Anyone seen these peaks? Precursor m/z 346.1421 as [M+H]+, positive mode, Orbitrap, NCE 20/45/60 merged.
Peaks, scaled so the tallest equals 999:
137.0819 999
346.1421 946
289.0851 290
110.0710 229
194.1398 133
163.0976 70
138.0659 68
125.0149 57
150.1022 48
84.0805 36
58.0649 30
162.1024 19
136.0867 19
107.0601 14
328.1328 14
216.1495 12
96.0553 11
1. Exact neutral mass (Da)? 345.1356
2. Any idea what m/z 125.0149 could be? C7H6Cl+
3. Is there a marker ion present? 125.0149 = chlorobenzyl
4. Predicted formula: C17H20ClN5O
5. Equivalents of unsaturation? 10
6. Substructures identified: amide; tertiary amine; aniline nitrogen; benzene ring; piperazine; pyrimidine; aryl chloride
7. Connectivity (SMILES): CN1CCN(c2cc(NC(=O)Cc3ccc(Cl)cc3)ncn2)CC1
